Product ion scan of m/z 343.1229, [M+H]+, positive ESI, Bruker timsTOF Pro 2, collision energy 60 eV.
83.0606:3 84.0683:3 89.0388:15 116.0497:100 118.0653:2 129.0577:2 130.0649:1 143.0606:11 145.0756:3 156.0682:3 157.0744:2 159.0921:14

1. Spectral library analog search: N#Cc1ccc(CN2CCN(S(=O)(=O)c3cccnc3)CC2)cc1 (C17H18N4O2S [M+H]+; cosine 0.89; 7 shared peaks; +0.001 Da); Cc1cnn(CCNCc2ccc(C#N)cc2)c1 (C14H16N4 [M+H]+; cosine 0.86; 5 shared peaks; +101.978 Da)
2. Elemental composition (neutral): C17H18N4O2S
3. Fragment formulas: 159.0921 C10H11N2+; 156.0682 C10H8N2+; 143.0606 C9H7N2+; 116.0497 C8H6N+; 89.0388 C7H5+; 83.0606 C4H7N2+
4. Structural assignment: N#Cc1ccccc1CN1CCN(S(=O)(=O)c2cccnc2)CC1
